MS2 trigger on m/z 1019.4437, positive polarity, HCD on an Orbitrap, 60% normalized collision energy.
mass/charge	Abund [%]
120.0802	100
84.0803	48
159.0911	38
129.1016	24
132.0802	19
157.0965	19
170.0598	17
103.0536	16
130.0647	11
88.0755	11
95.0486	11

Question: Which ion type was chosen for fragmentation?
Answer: [M+H]+
Question: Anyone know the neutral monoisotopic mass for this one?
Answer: 1018.4405
Question: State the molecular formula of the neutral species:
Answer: C49H66N10O10S2
Question: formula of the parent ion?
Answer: C49H67N10O10S2+
Question: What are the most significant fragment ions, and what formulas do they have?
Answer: 159.0911 C10H11N2+; 132.0802 C9H10N+; 120.0802 C8H10N+
Question: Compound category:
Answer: Amino acids, peptides, and analogues
Question: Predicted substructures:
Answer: amide, lactam, alcohol, primary amine, benzene ring, indole
Question: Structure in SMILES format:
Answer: CC(O)C(CO)NC(=O)C1CSSCC(NC(=O)C(N)Cc2ccccc2)C(=O)NC(Cc2ccccc2)C(=O)NC(Cc2c[nH]c3ccccc23)C(=O)NC(CCCCN)C(=O)NC(C(C)O)C(=O)N1
Question: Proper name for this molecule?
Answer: Octreotide
